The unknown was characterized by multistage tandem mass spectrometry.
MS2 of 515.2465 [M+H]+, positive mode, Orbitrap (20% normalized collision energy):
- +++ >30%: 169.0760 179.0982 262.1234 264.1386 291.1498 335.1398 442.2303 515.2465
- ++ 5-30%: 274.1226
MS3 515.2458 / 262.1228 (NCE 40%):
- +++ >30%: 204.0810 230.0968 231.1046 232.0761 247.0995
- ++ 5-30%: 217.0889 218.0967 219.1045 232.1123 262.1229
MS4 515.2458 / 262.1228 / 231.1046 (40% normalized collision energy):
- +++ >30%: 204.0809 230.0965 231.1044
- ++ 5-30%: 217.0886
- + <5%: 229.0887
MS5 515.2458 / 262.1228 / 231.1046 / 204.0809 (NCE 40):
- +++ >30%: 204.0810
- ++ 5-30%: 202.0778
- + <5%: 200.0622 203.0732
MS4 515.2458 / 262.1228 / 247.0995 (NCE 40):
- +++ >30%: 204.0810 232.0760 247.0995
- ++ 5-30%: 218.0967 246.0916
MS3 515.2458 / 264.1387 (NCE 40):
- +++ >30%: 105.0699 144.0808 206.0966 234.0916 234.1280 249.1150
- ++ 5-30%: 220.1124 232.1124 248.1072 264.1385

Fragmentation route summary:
C30H32FN4O3+, minus C12H16FN3O2 gives C18H16NO+, minus CH3O gives C17H13N+, minus C2H3 gives C15H10N+
C30H32FN4O3+, minus C12H16FN3O2 gives C18H16NO+, minus CH3 gives C17H13NO+
C30H32FN4O3+, minus C12H14FN3O2 gives C18H18NO+
Top-ranked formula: C30H31FN4O3. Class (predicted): Alkaloids and derivatives > Harmala alkaloids. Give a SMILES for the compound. COc1ccc(C2NC(C(=O)O)Cc3c2[nH]c2ccccc32)cc1CN1CCN(c2ccccc2F)CC1. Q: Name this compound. trans-Ned 19.
